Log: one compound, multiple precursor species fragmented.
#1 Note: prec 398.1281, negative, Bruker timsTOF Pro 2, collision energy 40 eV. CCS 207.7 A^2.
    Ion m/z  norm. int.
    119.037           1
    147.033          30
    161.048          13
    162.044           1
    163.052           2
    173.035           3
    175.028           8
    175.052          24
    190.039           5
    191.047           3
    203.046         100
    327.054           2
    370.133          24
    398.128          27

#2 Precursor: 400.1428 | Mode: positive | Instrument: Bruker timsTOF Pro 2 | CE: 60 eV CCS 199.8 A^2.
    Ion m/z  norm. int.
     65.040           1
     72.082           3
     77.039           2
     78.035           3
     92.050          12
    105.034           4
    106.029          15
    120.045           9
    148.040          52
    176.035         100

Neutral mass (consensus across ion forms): 399.1354 from 398.1281 as [M-H]-; 399.1355 from 400.1428 as [M+H]+
Q: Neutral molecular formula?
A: C21H22ClN3O3
Q: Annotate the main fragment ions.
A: from the [M+H]+ precursor, 176.035 C9H6NO3+; 148.040 C8H6NO2+; 120.045 C7H6NO+; 106.029 C6H4NO+; 92.050 C6H6N+
Q: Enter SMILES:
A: O=C1COc2cc(C(=O)NCC(c3cccc(Cl)c3)N3CCCC3)ccc2N1
